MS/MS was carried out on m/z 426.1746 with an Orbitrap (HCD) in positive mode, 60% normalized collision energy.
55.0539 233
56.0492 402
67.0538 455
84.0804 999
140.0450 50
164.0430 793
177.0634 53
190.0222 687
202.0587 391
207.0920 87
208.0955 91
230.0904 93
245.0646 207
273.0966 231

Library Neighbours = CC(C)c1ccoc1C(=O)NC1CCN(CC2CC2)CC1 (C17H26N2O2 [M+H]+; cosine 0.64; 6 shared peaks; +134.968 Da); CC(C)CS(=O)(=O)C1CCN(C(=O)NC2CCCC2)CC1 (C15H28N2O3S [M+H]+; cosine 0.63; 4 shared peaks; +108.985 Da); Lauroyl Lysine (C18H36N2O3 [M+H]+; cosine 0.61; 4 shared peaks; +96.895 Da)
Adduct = [M+H]+
Neutral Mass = 425.1675
Formula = C19H22F3N5O3
Fragments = 164.0430 C5H5F3N3+; 84.0804 C5H10N+; 67.0538 C5H7+
Rdbe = 10
Groups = methoxy, urea, benzene ring, piperidine, pyrimidine, trifluoromethyl
Smiles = c1(OC)ccc(NC(=O)N2CCC(Nc3cc(C(F)(F)F)ncn3)CC2)cc1OC
